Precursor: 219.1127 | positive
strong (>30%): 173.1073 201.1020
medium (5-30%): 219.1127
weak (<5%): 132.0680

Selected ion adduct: [M+H]+
Best-fit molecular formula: C12H14N2O2
The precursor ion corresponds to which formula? C12H15N2O2+
How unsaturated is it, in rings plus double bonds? 7
Write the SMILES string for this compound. c12ccccc1nc(CC(C)(C)C(=O)O)[nH]2
Assigned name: 3-(1H-1,3-benzodiazol-2-yl)-2,2-dimethylpropanoic acid
Instrument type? Orbitrap ID-X
CE: NCE 30
